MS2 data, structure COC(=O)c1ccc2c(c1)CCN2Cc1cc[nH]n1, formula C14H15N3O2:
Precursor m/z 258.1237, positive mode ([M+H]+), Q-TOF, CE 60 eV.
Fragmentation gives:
77.040:0.03; 81.046:0.40; 89.040:0.06; 91.055:0.22; 115.055:0.03; 116.050:0.18; 117.058:0.35; 118.066:1.00; 130.065:0.02; 132.081:0.02;
144.045:0.15; 146.061:0.58; 162.056:0.04; 169.078:0.04
